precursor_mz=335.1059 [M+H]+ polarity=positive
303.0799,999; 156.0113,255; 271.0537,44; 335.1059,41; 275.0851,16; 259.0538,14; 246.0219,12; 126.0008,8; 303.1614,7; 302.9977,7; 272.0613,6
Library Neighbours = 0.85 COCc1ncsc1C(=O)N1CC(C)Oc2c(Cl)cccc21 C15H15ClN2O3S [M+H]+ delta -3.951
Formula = C16H18N2O4S
Fragments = 303.0799 C15H15N2O3S+; 271.0537 C14H11N2O2S+; 156.0113 C6H6NO2S+
Neutral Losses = CH4O (methanol) to 303.0799
Groups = amide; methoxy; benzene ring; thiazole
Smiles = COCc1ncsc1C(=O)N1CC(C)Oc2ccc(OC)cc21
Name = 6-methoxy-4-[4-(methoxymethyl)-1,3-thiazole-5-carbonyl]-2-methyl-3,4-dihydro-2H-1,4-benzoxazine
Instrument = Orbitrap ID-X
Collision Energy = 15% (normalized)
